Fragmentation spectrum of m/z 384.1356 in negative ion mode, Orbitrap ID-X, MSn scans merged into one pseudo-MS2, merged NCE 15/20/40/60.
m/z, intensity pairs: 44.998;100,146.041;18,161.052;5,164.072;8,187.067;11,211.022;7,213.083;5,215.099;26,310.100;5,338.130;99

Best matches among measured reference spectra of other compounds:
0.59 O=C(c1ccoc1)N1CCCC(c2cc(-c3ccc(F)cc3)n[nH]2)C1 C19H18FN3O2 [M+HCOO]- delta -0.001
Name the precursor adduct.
[M+HCOO]-
Which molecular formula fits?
C19H18FN3O2
Annotate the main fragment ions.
338.130 C19H17FN3O2-, 215.099 C13H12FN2-, 187.067 C11H8FN2-, 164.072 C9H10NO2-, 146.041 C9H5FN-
SMILES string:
O=C(NCc1ccco1)C1CCCN1c1ccnc2c(F)cccc12
